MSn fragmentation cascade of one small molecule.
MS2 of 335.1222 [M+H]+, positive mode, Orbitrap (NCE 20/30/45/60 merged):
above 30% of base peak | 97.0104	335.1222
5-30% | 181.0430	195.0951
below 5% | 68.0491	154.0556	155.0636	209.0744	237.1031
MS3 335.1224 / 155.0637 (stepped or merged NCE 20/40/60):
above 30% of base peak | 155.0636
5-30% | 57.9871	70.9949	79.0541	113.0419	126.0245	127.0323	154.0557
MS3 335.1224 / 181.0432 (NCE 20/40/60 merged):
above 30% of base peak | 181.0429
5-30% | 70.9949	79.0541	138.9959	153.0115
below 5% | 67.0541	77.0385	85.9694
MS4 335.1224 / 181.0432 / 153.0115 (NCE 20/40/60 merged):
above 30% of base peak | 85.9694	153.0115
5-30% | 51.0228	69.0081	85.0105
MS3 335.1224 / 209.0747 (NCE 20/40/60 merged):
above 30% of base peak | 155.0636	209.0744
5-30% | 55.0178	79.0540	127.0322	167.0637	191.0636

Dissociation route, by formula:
C17H20FN2O2S+, minus C10H9FO2 gives C7H11N2S+
C17H20FN2O2S+, minus C9H11FO gives C8H9N2OS+, minus C2H4 gives C6H5N2OS+
C17H20FN2O2S+, minus C7H7FO gives C10H13N2OS+
1. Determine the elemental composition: C17H19FN2O2S
2. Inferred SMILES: O=C(COc1ccc(F)cc1)NC1CCN(Cc2ccsc2)C1
3. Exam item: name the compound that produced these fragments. 2-(4-fluorophenoxy)-N-{1-[(thiophen-3-yl)methyl]pyrrolidin-3-yl}acetamide
